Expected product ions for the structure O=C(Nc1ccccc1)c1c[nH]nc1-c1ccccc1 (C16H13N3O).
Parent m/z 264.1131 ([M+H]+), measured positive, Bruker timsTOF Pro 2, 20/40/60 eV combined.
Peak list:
{264.114 (0.29) C16H14N3O+, 171.056 (1.00) C10H7N2O+, 144.045 (0.21), 116.050 (0.13), 115.054 (0.04), 94.065 (0.16) C6H8N+, 89.039 (0.07), 77.039 (0.21) C6H5+}
Collision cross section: 159.1
